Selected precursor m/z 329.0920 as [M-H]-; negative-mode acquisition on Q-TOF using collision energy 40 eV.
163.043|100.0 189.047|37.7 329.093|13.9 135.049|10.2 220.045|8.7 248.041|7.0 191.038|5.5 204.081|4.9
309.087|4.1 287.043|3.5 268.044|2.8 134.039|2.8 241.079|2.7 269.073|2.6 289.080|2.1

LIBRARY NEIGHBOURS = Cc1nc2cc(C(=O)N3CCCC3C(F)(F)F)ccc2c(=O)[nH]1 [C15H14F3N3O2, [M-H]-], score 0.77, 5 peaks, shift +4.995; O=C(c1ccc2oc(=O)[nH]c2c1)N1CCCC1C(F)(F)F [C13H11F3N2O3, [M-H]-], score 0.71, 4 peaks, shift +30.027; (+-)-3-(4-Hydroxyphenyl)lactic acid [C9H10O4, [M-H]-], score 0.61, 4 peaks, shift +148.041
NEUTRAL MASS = 330.0991
FORMULA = C15H14F4N2O2
FRAGMENTS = 248.041 C12H6F2N2O2-, 191.038 C10H6FNO2-, 189.047 C10H6FN2O-, 163.043 C9H6FNO-, 135.049 C8H6FN-
SMILES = C=CCN(CC(F)(F)F)C(=O)c1cc2c(cc1F)NC(=O)CC2
NAME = 7-fluoro-2-oxo-N-(prop-2-en-1-yl)-N-(2,2,2-trifluoroethyl)-1,2,3,4-tetrahydroquinoline-6-carboxamide
